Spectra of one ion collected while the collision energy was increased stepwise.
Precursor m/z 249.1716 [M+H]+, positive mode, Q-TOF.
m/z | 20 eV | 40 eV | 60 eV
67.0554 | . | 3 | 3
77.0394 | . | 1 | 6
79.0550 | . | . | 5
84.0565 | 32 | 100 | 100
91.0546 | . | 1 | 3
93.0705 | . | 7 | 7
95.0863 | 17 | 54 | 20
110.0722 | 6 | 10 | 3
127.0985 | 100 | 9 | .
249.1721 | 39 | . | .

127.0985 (C5H11N4+) dominates at low energy and 84.0565 (C3H6N3+) at high energy.
Question: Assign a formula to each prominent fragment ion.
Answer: 127.0985 C5H11N4+; 110.0722 C5H8N3+; 95.0863 C7H11+; 84.0565 C3H6N3+
Question: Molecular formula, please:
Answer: C13H20N4O
Question: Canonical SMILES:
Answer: CC(NC(=O)C1CC=CCC1C)c1nncn1C
